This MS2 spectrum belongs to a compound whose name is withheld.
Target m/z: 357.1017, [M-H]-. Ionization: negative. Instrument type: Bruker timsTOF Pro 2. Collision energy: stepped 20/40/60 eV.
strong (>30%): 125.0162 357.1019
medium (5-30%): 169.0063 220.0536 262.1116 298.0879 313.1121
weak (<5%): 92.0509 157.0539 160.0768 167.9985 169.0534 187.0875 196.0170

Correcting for [M-H]-, the parent compound comes out at 357.1017 + 1.0073 = 358.1090 Da.
Mass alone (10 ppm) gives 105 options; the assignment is C19H19ClN2O3, error +1.6 ppm, RDBE 11.
Given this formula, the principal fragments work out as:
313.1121 C18H18ClN2O-, loss of carbon dioxide (CO2)
298.0879 C17H15ClN2O-, loss of C2H3O2
262.1116 C17H14N2O-, loss of C2H4ClO2
220.0536 C12H11ClNO-, loss of C7H7NO2
187.0875 C11H11N2O-, loss of C8H7ClO2
169.0063 C8H6ClO2-, loss of C11H12N2O
125.0162 C7H6Cl-, loss of C12H12N2O3
Portions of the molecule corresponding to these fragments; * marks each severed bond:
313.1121 *c1cccc(Cl)c1CN(C)C1CCN(c2ccccc2)C1=O
298.0879 *c1cccc(Cl)c1CN(*)C1CCN(c2ccccc2)C1=O
187.0875 *N(C)C1CCN(c2ccccc2)C1=O
169.0063 *Cc1c(Cl)cccc1C(=O)O
Structure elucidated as CN(Cc1c(Cl)cccc1C(=O)O)C1CCN(c2ccccc2)C1=O; its formula is C19H19ClN2O3.
